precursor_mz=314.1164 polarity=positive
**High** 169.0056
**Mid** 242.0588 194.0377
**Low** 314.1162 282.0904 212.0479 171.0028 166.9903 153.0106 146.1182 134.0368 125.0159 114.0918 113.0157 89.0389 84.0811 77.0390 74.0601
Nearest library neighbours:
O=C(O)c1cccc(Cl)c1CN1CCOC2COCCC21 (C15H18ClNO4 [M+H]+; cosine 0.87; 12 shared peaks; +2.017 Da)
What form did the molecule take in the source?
[M+H]+
Neutral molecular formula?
C15H20ClNO4
Write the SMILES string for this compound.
COCC1(C)CN(Cc2c(Cl)cccc2C(=O)O)CCO1
Which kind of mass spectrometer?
Bruker timsTOF Pro 2
Which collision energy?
40 eV
CCS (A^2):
163.0
